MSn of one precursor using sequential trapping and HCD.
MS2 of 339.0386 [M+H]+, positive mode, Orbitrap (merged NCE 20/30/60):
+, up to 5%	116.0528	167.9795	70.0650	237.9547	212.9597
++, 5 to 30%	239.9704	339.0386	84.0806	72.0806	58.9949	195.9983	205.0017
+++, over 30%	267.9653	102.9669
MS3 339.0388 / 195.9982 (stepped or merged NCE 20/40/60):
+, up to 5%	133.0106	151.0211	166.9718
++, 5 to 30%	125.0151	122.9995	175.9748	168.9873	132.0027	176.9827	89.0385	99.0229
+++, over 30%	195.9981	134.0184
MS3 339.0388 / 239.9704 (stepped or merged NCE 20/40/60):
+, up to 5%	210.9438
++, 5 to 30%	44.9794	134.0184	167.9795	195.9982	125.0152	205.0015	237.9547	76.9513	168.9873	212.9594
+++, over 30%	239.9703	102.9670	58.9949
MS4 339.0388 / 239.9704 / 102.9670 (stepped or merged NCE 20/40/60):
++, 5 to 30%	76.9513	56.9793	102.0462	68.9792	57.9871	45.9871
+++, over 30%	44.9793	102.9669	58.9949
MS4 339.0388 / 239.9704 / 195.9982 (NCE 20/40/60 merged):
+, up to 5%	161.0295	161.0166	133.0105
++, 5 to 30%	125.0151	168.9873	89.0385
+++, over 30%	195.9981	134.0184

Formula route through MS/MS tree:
C15H16ClN2OS2+, minus C6H9NOS gives C9H7ClNS+
C15H16ClN2OS2+, minus C5H9NO gives C10H7ClNS2+, minus CS gives C9H7ClNS+
Question: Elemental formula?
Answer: C15H15ClN2OS2
Question: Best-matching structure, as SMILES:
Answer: O=C(CSc1nc(-c2ccc(Cl)cc2)cs1)N1CCCC1
